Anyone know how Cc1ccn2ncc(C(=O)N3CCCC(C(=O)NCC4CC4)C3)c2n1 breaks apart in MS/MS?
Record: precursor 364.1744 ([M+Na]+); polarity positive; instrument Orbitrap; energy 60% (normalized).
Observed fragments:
above 30% of base peak | 178.0606 / 55.0540 [C4H7+] / 160.0501 [C8H6N3O+]
